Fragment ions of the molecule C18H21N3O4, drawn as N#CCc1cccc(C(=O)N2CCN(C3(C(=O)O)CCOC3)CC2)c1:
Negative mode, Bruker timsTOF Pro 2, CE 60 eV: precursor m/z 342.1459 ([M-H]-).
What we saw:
INTENSE [above 30% of base peak]: 82.065 [C5H8N-] 115.043 [C8H5N-] 116.051 [C8H6N-] | MODERATE [5-30%]: 141.045 [C9H5N2-] 155.062 [C10H7N2-] 158.061 [C10H8NO-] 169.037 171.055 [C10H7N2O-] 183.056 [C11H7N2O-] 185.072 [C11H9N2O-] 211.088 [C13H11N2O-] 268.147 | FAINT [below 5%]: 93.046 [C5H5N2-] 95.060 [C5H7N2-] 130.067 142.065 [C10H8N-] 181.065 199.086 [C12H11N2O-] 210.068 228.118
